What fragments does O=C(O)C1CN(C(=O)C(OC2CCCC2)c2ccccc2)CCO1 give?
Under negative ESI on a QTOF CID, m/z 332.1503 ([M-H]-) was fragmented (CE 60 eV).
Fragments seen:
{"m_z": [130.0523, 97.0673, 77.0413], "abundance": [100.0, 30.4, 11.0], "annotation": ["C5H8NO3-", "C6H9O-", "C6H5-"]}
CCS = 181.8
